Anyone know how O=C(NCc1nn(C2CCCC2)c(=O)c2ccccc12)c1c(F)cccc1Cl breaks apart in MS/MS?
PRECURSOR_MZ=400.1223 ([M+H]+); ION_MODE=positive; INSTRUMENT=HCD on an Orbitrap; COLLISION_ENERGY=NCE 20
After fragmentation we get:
S (above 30% of base peak)	227.1180 / 332.0598
M (5-30%)	82.0650 / 146.0599 / 159.0553 / 400.1222
W (below 5%)	156.9856 / 215.1181 / 314.0494
